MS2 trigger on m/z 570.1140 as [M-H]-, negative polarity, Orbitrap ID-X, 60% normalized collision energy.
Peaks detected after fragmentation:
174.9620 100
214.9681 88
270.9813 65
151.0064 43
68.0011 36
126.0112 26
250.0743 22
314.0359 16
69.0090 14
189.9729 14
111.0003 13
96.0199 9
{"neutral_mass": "571.1212", "precursor_ion": "C27H26Cl2N5O3S-", "fragments": "214.9681 C7H4ClN2O2S-; 151.0064 C7H4ClN2-; 111.0003 C6H4Cl-", "formula": "C27H27Cl2N5O3S", "rdbe": "16", "groups": "amide; sulfonamide; guanidine; benzene ring; aryl chloride", "smiles": "CC(C)C(N=C(NS(=O)(=O)c1ccc(Cl)cc1)N1CC(c2ccccc2)C(c2ccc(Cl)cc2)=N1)C(N)=O"}
